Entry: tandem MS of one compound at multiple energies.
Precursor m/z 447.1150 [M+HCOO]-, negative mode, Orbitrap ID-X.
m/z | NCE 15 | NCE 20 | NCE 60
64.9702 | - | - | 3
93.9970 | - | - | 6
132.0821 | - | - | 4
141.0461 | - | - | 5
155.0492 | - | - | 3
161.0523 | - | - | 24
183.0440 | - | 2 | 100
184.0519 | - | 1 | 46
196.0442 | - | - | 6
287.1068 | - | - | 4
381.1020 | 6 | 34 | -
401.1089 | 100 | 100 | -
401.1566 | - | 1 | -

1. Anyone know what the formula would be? C19H19FN4O3S
2. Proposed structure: CNS(=O)(=O)c1cccc(C(C)NC(=O)c2cn[nH]c2-c2ccccc2F)c1
